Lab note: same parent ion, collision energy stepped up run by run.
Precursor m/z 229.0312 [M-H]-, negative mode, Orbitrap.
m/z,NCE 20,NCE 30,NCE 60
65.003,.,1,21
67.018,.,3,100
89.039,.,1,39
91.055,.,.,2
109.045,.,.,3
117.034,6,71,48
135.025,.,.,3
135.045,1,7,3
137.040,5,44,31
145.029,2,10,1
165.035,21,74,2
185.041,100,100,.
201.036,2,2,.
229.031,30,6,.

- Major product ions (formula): 185.041 C9H7F2O2-, 165.035 C9H6FO2-, 145.029 C9H5O2-, 137.040 C8H6FO-, 117.034 C8H5O-, 89.039 C7H5-
- Which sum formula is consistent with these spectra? C10H8F2O4
- Report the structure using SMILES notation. O=C(O)C1Cc2ccc(OC(F)F)cc2O1
- Any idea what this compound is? 6-(difluoromethoxy)-2,3-dihydro-1-benzofuran-2-carboxylic acid
